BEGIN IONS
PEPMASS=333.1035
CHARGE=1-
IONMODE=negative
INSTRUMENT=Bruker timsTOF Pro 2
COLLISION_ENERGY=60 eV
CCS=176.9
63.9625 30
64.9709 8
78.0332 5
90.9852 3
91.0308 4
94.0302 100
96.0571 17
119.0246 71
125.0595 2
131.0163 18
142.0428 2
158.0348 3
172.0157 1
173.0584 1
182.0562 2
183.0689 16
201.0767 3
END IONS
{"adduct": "[M-H]-", "formula": "C15H18N4O3S", "smiles": "C#CCCCS(=O)(=O)Nc1c(C)nn(C)c1Oc1cccnc1"}
